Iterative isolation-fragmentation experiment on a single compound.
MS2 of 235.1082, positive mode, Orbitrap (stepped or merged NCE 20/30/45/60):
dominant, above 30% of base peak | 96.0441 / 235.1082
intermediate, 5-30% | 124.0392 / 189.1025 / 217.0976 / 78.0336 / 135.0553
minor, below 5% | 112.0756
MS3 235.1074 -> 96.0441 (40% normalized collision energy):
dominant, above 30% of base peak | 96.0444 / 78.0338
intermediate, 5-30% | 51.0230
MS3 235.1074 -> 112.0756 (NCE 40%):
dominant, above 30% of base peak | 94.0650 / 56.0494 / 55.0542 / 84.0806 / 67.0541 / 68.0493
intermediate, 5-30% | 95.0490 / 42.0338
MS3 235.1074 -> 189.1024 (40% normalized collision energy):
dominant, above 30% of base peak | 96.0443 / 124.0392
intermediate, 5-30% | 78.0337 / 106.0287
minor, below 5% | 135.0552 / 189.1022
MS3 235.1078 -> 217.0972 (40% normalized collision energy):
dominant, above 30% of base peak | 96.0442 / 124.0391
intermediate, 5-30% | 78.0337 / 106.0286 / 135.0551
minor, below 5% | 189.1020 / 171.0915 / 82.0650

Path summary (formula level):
C12H15N2O3+ -(C7H9NO2)-> C5H6NO+
C12H15N2O3+ -(C6H5NO2)-> C6H10NO+
C12H15N2O3+ -(CH2O2)-> C11H13N2O+
C12H15N2O3+ -(H2O)-> C12H13N2O2+
1. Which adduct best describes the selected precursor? [M+H]+
2. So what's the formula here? C12H14N2O3
3. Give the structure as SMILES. O=C(O)C1CCN(C(=O)c2ccccn2)CC1
